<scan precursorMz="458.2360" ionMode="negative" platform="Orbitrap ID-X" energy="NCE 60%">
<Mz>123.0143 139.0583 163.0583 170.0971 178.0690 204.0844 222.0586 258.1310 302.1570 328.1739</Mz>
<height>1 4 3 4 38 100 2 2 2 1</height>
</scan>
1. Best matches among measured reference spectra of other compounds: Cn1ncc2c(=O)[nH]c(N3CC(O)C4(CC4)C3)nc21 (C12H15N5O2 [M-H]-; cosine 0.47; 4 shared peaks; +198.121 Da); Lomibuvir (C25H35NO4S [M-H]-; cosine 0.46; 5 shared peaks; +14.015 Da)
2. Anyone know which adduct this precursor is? [M-H]-
3. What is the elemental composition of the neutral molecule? C26H37NO4S
4. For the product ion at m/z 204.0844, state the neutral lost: C14H22O4
5. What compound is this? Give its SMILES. COC1CCC(N(C(=O)C2CCC(C)CC2)c2cc(C3=CCCCC3)sc2C(=O)O)CC1
